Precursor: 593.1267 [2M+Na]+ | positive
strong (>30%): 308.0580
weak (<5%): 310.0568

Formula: C13H11N5OS
Precursor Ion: C26H22N10NaO2S2+
Fragments: 308.0580 C13H11N5NaOS+
Instrument: Bruker timsTOF Pro 2
Collision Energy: 40 eV
Ccs: 247.4
